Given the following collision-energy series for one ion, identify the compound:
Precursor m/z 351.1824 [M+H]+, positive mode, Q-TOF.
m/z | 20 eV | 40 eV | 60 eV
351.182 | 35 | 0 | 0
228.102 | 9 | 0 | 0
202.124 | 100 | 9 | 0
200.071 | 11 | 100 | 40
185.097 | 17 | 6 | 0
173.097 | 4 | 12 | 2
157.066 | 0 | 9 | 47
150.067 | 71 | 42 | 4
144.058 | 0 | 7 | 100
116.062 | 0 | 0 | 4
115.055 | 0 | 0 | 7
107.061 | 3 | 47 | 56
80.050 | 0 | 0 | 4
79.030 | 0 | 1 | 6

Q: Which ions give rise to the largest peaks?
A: 202.124 C13H16NO+; 200.071 C12H10NO2+; 185.097 C13H13O+; 173.097 C12H13O+; 157.066 C11H9O+; 150.067 C7H8N3O+; 107.061 C6H7N2+
Q: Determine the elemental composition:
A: C20H22N4O2
Q: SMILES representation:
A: O=C(NCCc1cnccn1)N1CCC2(C=Cc3ccccc3O2)CC1
